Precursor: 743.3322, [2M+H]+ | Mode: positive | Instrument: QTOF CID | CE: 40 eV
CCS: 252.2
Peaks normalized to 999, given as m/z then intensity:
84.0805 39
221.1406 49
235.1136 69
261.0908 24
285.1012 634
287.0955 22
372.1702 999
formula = C15H25N5O4S
precursor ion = C30H51N10O8S2+
fragments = 372.1702 C15H26N5O4S+, 221.1406 C11H17N4O+, 84.0805 C5H10N+
smiles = O=C(NCCc1cn[nH]c1)N1CCCC(S(=O)(=O)N2CCOCC2)C1
